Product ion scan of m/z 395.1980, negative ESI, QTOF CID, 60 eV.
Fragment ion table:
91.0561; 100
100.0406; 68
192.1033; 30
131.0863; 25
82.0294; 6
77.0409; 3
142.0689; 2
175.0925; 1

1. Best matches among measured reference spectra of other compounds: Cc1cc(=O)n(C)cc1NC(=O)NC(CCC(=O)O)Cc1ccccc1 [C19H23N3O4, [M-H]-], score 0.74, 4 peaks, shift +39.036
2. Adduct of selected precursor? [M-H]-
3. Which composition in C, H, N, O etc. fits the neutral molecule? C23H28N2O4
4. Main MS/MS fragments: 192.1033 C11H14NO2-, 100.0406 C4H6NO2-, 91.0561 C7H7-
5. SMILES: O=C(O)CCC(Cc1ccccc1)NC(=O)N1CCC(CO)(c2ccccc2)C1
